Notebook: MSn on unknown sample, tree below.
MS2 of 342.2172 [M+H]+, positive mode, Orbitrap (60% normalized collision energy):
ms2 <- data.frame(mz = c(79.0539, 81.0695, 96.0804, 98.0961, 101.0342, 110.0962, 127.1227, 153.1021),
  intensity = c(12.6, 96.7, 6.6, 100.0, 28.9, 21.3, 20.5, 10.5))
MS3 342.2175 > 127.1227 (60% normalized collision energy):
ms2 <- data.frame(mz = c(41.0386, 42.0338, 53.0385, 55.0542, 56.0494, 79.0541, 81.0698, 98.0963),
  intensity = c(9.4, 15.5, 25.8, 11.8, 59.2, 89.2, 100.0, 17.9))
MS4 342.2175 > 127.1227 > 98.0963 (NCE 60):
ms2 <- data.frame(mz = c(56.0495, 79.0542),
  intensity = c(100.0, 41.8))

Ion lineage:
C20H28N3O2+ -(C13H13NO2)-> C7H15N2+ -(CH3N)-> C6H12N+
Formula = C20H27N3O2
Smiles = c1cccc2c1CC(C)(CNC(=O)N1CC(=O)NC3CCCCC31)C2
